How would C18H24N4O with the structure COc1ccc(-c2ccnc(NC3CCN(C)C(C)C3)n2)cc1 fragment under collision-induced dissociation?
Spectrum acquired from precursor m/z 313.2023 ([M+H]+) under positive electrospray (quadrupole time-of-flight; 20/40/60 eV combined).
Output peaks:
112.113/999, 313.202/909, 202.098/415, 228.113/153, 159.080/76, 282.160/73, 187.075/61, 240.113/46, 185.071/30, 69.070/28, 213.090/24, 185.095/22, 133.065/22, 184.087/21, 254.129/21
Collision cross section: 175.8
